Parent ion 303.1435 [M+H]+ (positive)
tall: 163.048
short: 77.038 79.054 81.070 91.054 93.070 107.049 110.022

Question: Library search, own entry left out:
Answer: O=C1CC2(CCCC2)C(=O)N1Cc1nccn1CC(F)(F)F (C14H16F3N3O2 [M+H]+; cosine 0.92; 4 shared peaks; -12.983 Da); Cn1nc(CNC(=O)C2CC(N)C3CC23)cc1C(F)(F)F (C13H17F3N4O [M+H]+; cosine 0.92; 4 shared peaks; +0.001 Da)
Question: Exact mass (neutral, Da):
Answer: 302.1354
Question: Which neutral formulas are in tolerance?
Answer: C13H17F3N4O (+2.6 ppm), C15H23FO3S (+3.4 ppm), C14H26Cl2F2 (-5.8 ppm), C18H22O2S (+7.2 ppm); 33 CHNOPSFCl formulas within 10 ppm
Question: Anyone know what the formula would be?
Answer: C13H17F3N4O
Question: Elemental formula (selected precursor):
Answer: C13H18F3N4O+
Question: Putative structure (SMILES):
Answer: Cn1nc(C(F)(F)F)cc1CNC(=O)C1CC(N)C2CC12
Question: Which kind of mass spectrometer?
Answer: Bruker timsTOF Pro 2
Question: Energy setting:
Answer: 40 eV
Question: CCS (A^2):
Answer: 171.1
